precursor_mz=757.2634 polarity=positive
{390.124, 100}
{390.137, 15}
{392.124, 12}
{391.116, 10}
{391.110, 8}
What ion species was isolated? [2M+Na]+. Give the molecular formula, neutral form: C20H21N3O2S. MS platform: Bruker timsTOF Pro 2. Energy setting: 20 eV. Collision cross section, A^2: 288.2.
